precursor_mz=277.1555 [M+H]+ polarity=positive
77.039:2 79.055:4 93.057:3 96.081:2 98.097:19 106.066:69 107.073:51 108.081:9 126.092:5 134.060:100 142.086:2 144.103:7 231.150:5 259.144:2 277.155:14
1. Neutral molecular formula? C15H20N2O3
2. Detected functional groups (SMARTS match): carboxylic acid; amide; pyridine; piperidine
3. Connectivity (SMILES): Cc1ccncc1CC(=O)N1CCC(C)(C(=O)O)CC1
4. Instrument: Bruker timsTOF Pro 2
5. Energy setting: 40 eV
6. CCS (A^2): 169.3
